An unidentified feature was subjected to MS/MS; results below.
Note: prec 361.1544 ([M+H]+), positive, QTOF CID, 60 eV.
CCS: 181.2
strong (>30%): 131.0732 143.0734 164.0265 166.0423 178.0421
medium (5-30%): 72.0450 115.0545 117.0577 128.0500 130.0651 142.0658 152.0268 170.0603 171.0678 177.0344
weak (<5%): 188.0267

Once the [M+H]+ adduct is accounted for, M = 361.1544 - 1.0073 = 360.1471 Da.
Accurate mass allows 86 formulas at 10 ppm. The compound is C17H21ClN6O (+1.6 ppm, 10 rings plus double bonds).
Annotated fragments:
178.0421 C10H9ClN+, loss of C7H13N5O
166.0423 C9H9ClN+, loss of C8H13N5O
164.0265 C9H7ClN+, loss of C8H15N5O
143.0734 C10H9N+, loss of C7H13ClN5O
131.0732 C9H9N+, loss of C8H13ClN5O
128.0500 C9H6N+, loss of C8H16ClN5O
72.0450 C3H6NO+, loss of C14H16ClN5
ID: CN(C)C(=O)CC1CN(Cc2nnnn2C2CC2)c2ccc(Cl)cc21  FORMULA: C17H21ClN6O
